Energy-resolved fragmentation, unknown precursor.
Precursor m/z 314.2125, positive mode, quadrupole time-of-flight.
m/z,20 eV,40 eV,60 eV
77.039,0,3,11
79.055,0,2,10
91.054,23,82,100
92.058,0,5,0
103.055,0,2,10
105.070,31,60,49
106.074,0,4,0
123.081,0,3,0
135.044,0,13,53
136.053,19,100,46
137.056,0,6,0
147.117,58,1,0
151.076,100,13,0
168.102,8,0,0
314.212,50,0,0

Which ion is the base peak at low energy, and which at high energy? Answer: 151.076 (C9H11O2+) and 91.054 (C7H7+), respectively.
{"adduct": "[M+H]+", "formula": "C20H27NO2", "smiles": "O(C)c1c(CNC(c2ccccc2)C(C)(C)C)cccc1OC"}
